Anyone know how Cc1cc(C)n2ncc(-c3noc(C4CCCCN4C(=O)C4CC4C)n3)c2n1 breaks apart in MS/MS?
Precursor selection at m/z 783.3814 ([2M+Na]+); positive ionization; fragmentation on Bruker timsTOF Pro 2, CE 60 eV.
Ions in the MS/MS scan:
> 84.0811 50 C5H10N+
> 166.1236 128 C10H16NO+
> 194.1185 67
> 216.1003 1000
Collision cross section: 262.5
